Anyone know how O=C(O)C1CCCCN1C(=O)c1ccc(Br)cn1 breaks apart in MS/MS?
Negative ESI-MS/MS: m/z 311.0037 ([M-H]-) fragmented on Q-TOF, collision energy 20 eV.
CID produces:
# Mass|I|ion
311.004|1000|C12H12BrN2O3-
78.919|525|Br-
239.019|351|C10H12BrN2-
187.087|204|C11H11N2O-
155.946|67|C5H3BrN-
82.067|30|C5H8N-
Ion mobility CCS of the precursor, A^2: 175.6
